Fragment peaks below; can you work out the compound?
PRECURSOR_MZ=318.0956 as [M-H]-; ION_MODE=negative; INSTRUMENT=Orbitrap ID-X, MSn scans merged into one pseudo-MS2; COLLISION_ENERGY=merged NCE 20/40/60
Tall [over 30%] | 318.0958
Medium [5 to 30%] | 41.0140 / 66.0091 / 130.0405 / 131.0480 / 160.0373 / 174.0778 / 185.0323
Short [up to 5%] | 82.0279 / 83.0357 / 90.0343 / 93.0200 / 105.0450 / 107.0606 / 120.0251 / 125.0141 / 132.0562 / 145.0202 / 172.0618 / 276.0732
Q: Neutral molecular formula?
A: C15H12F3N5
Q: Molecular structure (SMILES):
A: FC(F)(F)c1cccc(Nc2c3c(nc4ncnn24)CCC3)c1
